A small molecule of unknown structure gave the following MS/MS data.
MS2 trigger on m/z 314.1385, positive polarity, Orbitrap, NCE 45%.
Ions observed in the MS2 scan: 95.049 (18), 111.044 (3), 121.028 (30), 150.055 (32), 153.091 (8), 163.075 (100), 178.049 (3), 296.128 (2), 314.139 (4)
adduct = [M+H]+
precursor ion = C18H20NO4+
fragments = 163.075 C10H11O2+; 150.055 C8H8NO2+; 121.028 C7H5O2+
formula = C18H19NO4
groups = amide, benzene ring
name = N-(2,3-dihydro-1,4-benzodioxin-6-yl)-3-propoxybenzamide
smiles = c1cc(OCCC)cc(C(=O)Nc2ccc3c(c2)OCCO3)c1
